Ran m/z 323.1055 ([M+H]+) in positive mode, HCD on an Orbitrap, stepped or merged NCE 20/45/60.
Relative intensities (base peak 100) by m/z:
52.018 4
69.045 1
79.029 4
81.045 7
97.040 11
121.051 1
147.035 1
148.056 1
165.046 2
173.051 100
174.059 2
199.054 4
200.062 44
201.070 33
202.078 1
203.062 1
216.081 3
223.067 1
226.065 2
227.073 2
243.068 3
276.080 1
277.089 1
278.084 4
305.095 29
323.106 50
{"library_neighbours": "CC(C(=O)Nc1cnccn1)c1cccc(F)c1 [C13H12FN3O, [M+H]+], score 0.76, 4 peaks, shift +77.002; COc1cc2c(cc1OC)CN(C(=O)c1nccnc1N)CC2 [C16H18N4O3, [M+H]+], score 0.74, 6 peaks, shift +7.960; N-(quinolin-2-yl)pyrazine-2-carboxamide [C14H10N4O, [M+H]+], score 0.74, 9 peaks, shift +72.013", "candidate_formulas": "C16H11FN6O (+1.2 ppm), C10H18F4N2O3S (+2.5 ppm), C16H19FN2S2 (+2.7 ppm), C16H19O5P (+3.8 ppm); 36 CHNOPSFCl formulas within 5 ppm", "formula": "C16H11FN6O", "fragments": "305.095 C16H10FN6+; 243.068 C12H8FN4O+; 200.062 C11H7FN3+; 81.045 C4H5N2+; 79.029 C4H3N2+", "class": "Organoheterocyclic compounds > Diazanaphthalenes > Benzodiazines", "smiles": "n1ccnc(C(=O)NNc2nc3cc(F)ccc3n3cccc23)c1"}
